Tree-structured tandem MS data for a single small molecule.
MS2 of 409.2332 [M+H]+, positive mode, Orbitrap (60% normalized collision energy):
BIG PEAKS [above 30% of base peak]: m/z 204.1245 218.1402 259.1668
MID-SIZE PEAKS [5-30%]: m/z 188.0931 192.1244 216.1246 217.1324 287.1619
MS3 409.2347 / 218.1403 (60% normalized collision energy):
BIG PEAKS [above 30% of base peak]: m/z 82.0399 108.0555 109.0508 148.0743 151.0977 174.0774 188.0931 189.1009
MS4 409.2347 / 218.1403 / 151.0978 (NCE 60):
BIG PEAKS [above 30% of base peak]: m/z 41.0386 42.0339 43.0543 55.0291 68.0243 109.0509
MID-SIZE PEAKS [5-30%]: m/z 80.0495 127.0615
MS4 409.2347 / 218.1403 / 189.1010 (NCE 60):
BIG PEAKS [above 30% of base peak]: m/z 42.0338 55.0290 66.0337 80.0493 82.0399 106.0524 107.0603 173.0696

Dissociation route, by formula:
C22H29N6O2+, minus C11H13NO2 gives C11H16N5+, minus C2H5 gives C9H11N5+
Formula	C22H28N6O2
Smiles	C(=O)(C(C)Oc1ccccc1)N1CCN(c2cc(CCC)n3c(C)nnc3n2)CC1
Name	1-(4-{3-METHYL-5-PROPYL-[1,2,4]TRIAZOLO[4,3-A]PYRIMIDIN-7-YL}PIPERAZIN-1-YL)-2-PHENOXYPROPAN-1-ONE
